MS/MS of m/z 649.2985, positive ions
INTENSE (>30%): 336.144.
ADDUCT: [2M+Na]+
FORMULA: C16H19N5O2
INSTRUMENT: Bruker timsTOF Pro 2
COLLISION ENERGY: 20/40/60 eV combined
CCS: 279.6
